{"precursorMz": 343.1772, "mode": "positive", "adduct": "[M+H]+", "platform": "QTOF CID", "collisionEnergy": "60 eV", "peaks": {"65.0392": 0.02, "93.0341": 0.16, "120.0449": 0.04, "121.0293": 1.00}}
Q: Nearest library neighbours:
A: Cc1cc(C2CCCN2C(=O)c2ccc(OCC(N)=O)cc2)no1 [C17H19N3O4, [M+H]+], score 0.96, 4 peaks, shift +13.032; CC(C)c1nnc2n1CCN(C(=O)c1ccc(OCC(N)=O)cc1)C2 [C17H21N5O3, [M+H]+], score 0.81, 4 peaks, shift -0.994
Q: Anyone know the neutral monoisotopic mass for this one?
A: 342.1692
Q: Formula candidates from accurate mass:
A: C11H28ClN6O2P (-0.2 ppm), C18H22N4O3 (+2.1 ppm), C14H27FO8 (+2.7 ppm), C17H26O7 (+6.1 ppm); 47 CHNOPSFCl formulas within 10 ppm
Q: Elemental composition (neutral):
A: C18H22N4O3
Q: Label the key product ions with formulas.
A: 121.0293 C7H5O2+, 120.0449 C7H6NO+, 93.0341 C6H5O+
Q: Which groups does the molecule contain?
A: amide, benzene ring, piperidine, pyrazole
Q: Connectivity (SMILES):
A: C(Oc1ccc(C(=O)N2CCCC(n3cc(C)cn3)C2)cc1)C(N)=O
Q: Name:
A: 2-{4-[3-(4-methyl-1H-pyrazol-1-yl)piperidine-1-carbonyl]phenoxy}acetamide
